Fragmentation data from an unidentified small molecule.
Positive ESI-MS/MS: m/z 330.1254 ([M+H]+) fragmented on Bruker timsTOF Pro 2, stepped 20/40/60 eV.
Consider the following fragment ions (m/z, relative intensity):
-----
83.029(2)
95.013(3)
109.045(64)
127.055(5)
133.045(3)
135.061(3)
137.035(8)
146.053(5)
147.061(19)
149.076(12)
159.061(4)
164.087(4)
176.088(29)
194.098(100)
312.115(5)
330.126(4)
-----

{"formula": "C17H16FN3O3", "smiles": "OC1CC(c2ccc(F)cc2)N(Cc2nnc(-c3ccco3)o2)C1"}
